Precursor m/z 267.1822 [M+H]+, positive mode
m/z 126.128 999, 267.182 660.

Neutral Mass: 266.1743
Formula: C13H22N4O2
Fragments: 126.128 C8H16N+
Groups: amide, tertiary amine, pyrrolidine
Smiles: Cc1nc(CNC(=O)C(C)N2C(C)CCC2C)no1
Name: 2-(2,5-dimethylpyrrolidin-1-yl)-N-[(5-methyl-1,2,4-oxadiazol-3-yl)methyl]propanamide
Instrument: Bruker timsTOF Pro 2
Collision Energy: 20 eV
Ccs: 163.4
